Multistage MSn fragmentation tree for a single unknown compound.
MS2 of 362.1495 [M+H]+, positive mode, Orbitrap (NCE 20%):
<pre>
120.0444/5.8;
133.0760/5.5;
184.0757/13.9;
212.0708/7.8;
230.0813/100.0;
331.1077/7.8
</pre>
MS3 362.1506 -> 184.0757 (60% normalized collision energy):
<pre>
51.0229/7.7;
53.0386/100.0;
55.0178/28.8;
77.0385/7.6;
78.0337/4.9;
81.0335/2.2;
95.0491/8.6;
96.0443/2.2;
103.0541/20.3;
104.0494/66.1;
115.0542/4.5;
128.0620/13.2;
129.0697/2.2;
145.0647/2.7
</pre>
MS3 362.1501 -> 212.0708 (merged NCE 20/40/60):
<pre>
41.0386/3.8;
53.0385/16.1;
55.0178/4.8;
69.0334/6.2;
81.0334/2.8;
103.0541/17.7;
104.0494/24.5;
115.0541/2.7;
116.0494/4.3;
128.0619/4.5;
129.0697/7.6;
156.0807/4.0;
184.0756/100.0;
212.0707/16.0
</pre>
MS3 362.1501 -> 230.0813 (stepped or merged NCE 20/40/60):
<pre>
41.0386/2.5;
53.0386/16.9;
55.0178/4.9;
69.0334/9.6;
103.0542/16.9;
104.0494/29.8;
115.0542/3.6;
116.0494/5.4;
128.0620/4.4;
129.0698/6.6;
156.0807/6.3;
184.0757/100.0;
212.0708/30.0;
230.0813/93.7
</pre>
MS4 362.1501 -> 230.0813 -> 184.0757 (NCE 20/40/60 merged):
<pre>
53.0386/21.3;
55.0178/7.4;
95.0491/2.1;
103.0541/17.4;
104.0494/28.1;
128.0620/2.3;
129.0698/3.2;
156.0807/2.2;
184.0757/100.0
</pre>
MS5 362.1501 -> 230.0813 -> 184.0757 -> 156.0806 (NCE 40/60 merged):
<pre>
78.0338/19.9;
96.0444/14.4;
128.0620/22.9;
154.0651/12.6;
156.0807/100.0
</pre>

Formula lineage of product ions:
C21H20N3O3+ -(C9H10N2O2)-> C12H10NO+
C21H20N3O3+ -(C8H10N2O)-> C13H10NO2+
{"formula": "C21H19N3O3", "smiles": "CNC(=O)c1cccc(NC(=O)c2nc(-c3ccccc3)oc2C2CC2)c1"}
